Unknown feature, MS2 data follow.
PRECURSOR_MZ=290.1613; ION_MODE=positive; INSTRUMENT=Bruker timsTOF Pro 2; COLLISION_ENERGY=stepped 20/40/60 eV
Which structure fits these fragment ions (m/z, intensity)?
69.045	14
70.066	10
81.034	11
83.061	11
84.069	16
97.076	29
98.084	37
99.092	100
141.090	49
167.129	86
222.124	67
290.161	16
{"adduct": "[M+H]+", "formula": "C14H19N5O2", "smiles": "CN1CCN(C(=O)NCc2ccoc2)CC1c1ncc[nH]1"}
